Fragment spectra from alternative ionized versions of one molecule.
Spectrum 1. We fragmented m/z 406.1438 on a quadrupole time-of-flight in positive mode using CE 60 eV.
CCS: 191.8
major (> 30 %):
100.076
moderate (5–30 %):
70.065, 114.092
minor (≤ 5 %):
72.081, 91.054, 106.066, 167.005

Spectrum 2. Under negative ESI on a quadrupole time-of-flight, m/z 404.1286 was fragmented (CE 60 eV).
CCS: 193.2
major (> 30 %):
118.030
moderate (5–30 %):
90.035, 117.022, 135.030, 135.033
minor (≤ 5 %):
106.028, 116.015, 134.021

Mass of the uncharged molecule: 405.1365 from 406.1438 as [M+H]+, 405.1359 from 404.1286 as [M-H]-.
{"formula": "C19H23N3O5S", "fragments": "from the [M+H]+ precursor, 114.092 C6H12NO+; 100.076 C5H10NO+; 91.054 C7H7+; 70.065 C4H8N+", "smiles": "Cc1ccc(S(=O)(=O)N(CCN2CCOCC2)c2ccccc2)cc1[N+](=O)[O-]"}
